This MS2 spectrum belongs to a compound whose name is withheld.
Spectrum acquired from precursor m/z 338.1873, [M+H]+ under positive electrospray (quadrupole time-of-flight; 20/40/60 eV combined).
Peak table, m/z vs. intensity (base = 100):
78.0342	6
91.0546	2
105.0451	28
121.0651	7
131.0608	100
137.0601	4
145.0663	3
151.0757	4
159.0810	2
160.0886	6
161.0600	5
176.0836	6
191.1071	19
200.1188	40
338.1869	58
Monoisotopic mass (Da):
337.1790
For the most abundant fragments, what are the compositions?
200.1188 C12H14N3+; 191.1071 C12H15O2+; 161.0600 C10H9O2+; 160.0886 C9H10N3+; 151.0757 C9H11O2+; 137.0601 C8H9O2+; 131.0608 C8H7N2+; 121.0651 C8H9O+
Peak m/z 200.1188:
C12H14N3+
Candidate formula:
C20H23N3O2
What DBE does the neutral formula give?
11
Structure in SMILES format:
COc1ccc(C2CCCN2Cc2cn3ccccc3n2)c(OC)c1
